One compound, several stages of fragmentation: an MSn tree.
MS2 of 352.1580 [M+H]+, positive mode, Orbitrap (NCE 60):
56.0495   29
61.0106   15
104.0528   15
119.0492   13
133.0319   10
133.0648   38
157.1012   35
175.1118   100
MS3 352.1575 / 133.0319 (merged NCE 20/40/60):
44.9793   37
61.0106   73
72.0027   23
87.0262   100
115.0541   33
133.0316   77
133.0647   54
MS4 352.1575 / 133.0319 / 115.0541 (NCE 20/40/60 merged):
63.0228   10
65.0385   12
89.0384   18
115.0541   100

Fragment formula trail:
C18H26NO4S+, minus C13H17NO2 gives C5H9O2S+
{"formula": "C18H25NO4S", "class": "Carboxylic acids and derivatives", "smiles": "c12cc(CC(=O)NC(CCSC)C(=O)O)ccc1OC(C)(C)CC2"}
